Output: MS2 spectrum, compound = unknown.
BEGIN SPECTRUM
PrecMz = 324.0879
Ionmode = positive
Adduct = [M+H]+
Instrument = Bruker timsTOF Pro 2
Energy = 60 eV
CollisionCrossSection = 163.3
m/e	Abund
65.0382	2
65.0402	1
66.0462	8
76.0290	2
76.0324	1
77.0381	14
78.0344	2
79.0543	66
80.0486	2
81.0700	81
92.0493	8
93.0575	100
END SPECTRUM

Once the [M+H]+ adduct is accounted for, M = 324.0879 - 1.0073 = 323.0806 Da.
My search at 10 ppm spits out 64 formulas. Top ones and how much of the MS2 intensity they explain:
C19H9N5O -0.3 ppm, 100%
C13H16F3NO3S +1.0 ppm, 100%
C19H17NS2 +1.2 ppm, 100%
C14H9F4N5 +3.8 ppm, 100%
C18H13NO5 +3.9 ppm, 100%
While C13H16F3NO3S and C19H9N5O explain an equal share of the peaks, the assignment goes to C13H16F3NO3S (+1.0 ppm, RDBE 5).
Annotated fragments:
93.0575 C6H7N+, loss of C7H10F3O3S
92.0493 C6H6N+, loss of C7H11F3O3S
81.0700 C6H9+, loss of C7H8F3NO3S
79.0543 C6H7+, loss of C7H10F3NO3S
77.0381 C6H5+, loss of C7H12F3NO3S; phenyl
66.0462 C5H6+, loss of C8H11F3NO3S
Observed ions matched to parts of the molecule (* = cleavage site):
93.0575 *Nc1ccccc1*
92.0493 *Nc1ccccc1*
81.0700 *C1CCC(*)CC1
77.0381 *c1ccccc1*
Identified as O=S(=O)(c1ccccc1NC1CCC(O)CC1)C(F)(F)F (molecular formula C13H16F3NO3S).
